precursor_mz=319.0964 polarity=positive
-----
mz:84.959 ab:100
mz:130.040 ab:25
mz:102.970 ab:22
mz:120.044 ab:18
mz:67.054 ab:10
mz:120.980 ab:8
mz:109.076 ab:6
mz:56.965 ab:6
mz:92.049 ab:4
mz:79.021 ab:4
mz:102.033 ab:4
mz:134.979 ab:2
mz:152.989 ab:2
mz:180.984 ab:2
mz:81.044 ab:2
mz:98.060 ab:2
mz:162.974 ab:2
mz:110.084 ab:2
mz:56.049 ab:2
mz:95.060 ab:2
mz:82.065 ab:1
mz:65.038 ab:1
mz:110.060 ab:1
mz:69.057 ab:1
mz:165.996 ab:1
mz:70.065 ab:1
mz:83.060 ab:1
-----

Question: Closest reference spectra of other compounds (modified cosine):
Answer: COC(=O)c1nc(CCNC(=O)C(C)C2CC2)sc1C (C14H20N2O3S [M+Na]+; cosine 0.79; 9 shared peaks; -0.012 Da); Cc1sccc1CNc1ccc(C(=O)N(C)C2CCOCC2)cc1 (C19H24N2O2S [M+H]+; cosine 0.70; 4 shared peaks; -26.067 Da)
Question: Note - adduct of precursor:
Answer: [M+H]+
Question: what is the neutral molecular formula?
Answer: C13H14N6O2S
Question: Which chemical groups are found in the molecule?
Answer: nitrile; sulfonamide; benzene ring
Question: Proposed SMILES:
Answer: N#Cc1ccc(S(=O)(=O)NC2CCc3nnnn3CC2)cc1
Question: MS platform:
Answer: Orbitrap ID-X
Question: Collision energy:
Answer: NCE 60%
